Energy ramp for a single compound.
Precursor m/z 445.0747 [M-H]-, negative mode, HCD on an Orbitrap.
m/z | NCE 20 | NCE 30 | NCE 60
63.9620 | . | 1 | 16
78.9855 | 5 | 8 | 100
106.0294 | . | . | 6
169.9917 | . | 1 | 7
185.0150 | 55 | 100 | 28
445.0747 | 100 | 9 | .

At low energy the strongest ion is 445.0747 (C19H23Cl2N2O4S-), but at high energy 78.9855 (CH3O2S-) outgrows it.
Question: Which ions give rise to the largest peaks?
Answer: 78.9855 CH3O2S-; 63.9620 O2S-
Question: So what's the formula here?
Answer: C19H24Cl2N2O4S
Question: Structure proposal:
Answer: O=S(C)(=O)Nc1ccc(OCC(O)CN(C)CCc2ccc(Cl)c(Cl)c2)cc1
Question: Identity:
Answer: N-(4-{3-[2-(3,4-Dichlorophenyl)ethyl](methyl)amino]-2-hydroxypropoxy}phenyl)methanesulfonamide
